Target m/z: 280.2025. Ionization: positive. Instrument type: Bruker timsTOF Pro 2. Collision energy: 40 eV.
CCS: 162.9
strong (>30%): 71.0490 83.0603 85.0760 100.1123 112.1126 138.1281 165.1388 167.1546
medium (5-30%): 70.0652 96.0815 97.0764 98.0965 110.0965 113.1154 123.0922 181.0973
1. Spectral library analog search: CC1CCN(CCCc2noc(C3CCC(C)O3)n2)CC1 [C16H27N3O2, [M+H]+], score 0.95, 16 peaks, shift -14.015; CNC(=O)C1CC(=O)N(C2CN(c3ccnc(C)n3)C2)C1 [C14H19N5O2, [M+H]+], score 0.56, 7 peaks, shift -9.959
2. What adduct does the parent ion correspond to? [M+H]+
3. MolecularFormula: C15H25N3O2
4. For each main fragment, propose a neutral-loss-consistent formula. 138.1281 C9H16N+; 112.1126 C7H14N+; 71.0490 C4H7O+
5. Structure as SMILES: o1nc(CCCN2CCC(C)CC2)nc1C1CCCO1
